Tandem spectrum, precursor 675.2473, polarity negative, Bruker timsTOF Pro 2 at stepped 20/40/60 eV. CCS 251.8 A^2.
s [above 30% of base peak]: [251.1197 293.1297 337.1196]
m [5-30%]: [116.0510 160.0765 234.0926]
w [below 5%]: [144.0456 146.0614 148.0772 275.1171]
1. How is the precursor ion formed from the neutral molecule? [2M-H]-
2. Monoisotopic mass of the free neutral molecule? 338.1267
3. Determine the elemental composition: C19H18N2O4
4. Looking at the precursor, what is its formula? C38H35N4O8-
5. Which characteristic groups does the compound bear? carboxylic acid, amide, benzene ring
6. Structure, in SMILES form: CC(=O)N1c2ccccc2CC1C(=O)NC(C(=O)O)c1ccccc1
7. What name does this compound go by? 2-{[(2S)-1-acetyl-2,3-dihydro-1H-indol-2-yl]formamido}-2-phenylacetic acid
